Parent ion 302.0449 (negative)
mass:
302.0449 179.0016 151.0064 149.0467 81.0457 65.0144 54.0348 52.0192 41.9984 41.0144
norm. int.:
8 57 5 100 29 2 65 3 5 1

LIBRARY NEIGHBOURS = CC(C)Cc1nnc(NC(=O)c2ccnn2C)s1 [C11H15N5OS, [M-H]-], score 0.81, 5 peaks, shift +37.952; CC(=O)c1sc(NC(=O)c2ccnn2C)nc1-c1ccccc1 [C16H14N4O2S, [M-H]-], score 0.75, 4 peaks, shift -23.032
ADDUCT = [M-H]-
NEUTRAL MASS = 303.0523
FORMULA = C13H10ClN5O2
GROUPS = amide; benzene ring; pyrazole; aryl chloride
SMILES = Cn1nccc1C(=O)Nc1nnc(-c2ccccc2Cl)o1
INSTRUMENT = Orbitrap ID-X, MSn scans merged into one pseudo-MS2
COLLISION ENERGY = merged NCE 20/30/40/60
